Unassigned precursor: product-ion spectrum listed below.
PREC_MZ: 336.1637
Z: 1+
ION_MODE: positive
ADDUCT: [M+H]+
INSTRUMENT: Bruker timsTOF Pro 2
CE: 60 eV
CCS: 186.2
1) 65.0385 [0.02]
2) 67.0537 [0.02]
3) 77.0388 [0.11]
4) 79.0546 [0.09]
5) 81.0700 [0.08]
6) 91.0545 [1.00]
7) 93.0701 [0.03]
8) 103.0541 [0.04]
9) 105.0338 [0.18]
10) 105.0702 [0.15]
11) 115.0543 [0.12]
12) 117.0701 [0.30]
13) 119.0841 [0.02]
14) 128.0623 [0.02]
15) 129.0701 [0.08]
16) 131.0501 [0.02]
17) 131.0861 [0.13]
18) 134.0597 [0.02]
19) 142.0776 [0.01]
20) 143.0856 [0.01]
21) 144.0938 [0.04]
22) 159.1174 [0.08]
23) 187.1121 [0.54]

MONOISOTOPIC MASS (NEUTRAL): 335.1555. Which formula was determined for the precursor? C18H26NO3S+. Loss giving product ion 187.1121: C5H11NO2S. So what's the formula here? C18H25NO3S. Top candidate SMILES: C1C(S(C)(=O)=O)CCN1C(=O)c1ccc(C2CCCCC2)cc1. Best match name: 1-(4-cyclohexylbenzoyl)-3-methanesulfonylpyrrolidine.
